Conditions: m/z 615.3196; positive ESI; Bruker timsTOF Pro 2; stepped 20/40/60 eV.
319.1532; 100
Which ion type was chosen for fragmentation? [2M+Na]+. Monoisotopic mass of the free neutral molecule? 296.1637. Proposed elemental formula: C17H20N4O. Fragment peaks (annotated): 319.1532 C17H20N4NaO+.
